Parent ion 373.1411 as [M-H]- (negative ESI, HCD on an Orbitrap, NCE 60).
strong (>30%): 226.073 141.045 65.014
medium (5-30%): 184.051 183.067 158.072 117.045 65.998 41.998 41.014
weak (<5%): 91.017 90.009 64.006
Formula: C20H18N6O2
Fragments: 226.073 C11H8N5O-; 183.067 C10H7N4-; 65.998 C3NO-; 65.014 C3HN2-; 41.998 CNO-
Diagnostic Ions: 41.998 = cyanate
Smiles: NC(=O)CC(Nc1nc2c(cnn2-c2ccccc2)c(=O)[nH]1)c1ccccc1
